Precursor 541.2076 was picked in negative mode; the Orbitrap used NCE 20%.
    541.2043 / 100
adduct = [M-H]-
candidate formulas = C17H35ClN10O6S (-0.3 ppm), C28H29F3N4O4 (+1.5 ppm), C21H32FN8O6P (-3.3 ppm); 242 CHNOPSFCl formulas within 5 ppm
formula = C28H29F3N4O4
precursor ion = C28H28F3N4O4-
